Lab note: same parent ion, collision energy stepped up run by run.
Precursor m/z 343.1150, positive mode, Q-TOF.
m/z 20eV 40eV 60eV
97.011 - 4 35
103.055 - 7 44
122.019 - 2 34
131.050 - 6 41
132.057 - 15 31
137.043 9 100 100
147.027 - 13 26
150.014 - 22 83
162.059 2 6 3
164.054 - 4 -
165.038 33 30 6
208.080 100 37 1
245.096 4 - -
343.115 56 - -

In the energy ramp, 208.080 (C11H14NOS+) starts as the base peak and 137.043 (C8H9S+) ends as it.
Q: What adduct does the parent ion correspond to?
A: [M+H]+
Q: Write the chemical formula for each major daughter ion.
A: 208.080 C11H14NOS+, 165.038 C9H9OS+, 150.014 C8H6OS+, 147.027 C9H7S+, 137.043 C8H9S+, 122.019 C7H6S+, 97.011 C5H5S+
Q: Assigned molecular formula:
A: C15H22N2O3S2
Q: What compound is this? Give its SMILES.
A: Cc1ccc(C2CC2C(=O)NCCN2CCS(=O)(=O)CC2)s1
